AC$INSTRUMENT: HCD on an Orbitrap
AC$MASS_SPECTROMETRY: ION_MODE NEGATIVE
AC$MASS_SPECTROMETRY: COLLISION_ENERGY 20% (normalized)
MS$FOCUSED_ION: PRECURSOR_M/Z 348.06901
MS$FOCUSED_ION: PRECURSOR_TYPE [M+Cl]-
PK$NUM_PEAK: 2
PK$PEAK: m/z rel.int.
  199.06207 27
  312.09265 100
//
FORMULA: C15H15N5OS
PRECURSOR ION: C15H15ClN5OS-
NEUTRAL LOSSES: ClH (hydrogen chloride) to 312.09265
SMILES: Cc1nc(-c2cccc(NC(=O)c3sc(C)nc3C)c2)n[nH]1
